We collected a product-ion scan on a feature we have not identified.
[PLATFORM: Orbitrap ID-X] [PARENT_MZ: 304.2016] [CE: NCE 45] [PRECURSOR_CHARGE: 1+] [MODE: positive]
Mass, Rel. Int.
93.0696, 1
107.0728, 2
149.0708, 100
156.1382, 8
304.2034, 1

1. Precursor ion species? [M+H]+
2. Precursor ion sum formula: C17H26N3O2+
3. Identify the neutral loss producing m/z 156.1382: C8H8N2O
4. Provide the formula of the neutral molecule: C17H25N3O2
5. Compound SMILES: Cc1cncc(CNC(=O)N2CCCC3(CCOCC3)C2)c1
